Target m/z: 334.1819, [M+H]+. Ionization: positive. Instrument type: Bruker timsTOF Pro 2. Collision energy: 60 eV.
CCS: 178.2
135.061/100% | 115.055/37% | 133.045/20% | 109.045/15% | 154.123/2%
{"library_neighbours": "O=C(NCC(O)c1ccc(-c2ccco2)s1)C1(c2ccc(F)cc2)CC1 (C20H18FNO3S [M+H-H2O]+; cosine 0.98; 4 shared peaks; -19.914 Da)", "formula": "C19H24FNO3", "fragments": "135.061 C9H8F+, 133.045 C9H6F+, 115.055 C9H7+", "diagnostic_ions": "109.045 = fluorobenzyl", "smiles": "CC(C)(C(=O)O)C1CCCN(C(=O)C2CCc3cc(F)ccc32)C1"}
